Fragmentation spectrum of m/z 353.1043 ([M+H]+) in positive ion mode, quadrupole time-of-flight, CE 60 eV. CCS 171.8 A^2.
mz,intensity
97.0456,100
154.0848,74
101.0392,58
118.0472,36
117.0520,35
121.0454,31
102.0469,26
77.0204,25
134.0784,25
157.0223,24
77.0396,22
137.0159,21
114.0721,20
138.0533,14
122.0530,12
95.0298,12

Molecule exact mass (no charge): 352.0966. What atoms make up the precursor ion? C15H18ClF4N2O+. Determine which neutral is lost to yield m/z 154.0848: C9H7ClFNO. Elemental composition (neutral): C15H17ClF4N2O. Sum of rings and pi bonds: 6. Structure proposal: O=C(NCCc1ccc(F)cc1Cl)N1CCC(C(F)(F)F)CC1.
